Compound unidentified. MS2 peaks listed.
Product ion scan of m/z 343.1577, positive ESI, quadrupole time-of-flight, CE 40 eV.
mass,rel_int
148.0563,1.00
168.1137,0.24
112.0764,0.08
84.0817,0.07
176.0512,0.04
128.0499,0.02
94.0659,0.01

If [M+H]+ is correct, the neutral compound is 343.1577 - 1.0073 = 342.1504 Da.
Formula: C18H19FN4O2, +3.6 ppm, RDBE 11 (one of 54 candidates at 10 ppm).
Fragment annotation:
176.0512 C10H7FNO+, loss of C8H13N3O
148.0563 C9H7FN+, loss of C9H13N3O2
112.0764 C6H10NO+, loss of C12H10FN3O
84.0817 C5H10N+, loss of C13H10FN3O2; tetrahydropyridinium (piperidine type)
It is 2-(6-fluoro-1H-indol-3-yl)-1-[4-(3-methyl-1,2,4-oxadiazol-5-yl)piperidin-1-yl]ethan-1-one, C18H19FN4O2; SMILES string Cc1noc(C2CCN(C(=O)Cc3c[nH]c4cc(F)ccc34)CC2)n1.
